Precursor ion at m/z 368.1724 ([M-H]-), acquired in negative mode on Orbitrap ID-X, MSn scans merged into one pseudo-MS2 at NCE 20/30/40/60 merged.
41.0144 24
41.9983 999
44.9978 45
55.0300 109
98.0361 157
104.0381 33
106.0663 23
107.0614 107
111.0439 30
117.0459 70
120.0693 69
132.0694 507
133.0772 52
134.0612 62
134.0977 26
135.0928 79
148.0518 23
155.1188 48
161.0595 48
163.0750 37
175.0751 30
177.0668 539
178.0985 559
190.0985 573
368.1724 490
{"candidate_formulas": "C19H23N5O3 (-1.1 ppm), C11H25ClFN9O2 (-1.9 ppm), C13H28ClN5O5 (+4.8 ppm); 26 CHNOPSFCl formulas within 5 ppm", "formula": "C19H23N5O3", "fragments": "190.0985 C10H12N3O-; 178.0985 C9H12N3O-; 41.9983 CNO-", "smiles": "Cn1c(C2C(C3CC3)CCN2C(=O)c2cnc3c(c2)CCOC3)n[nH]c1=O"}
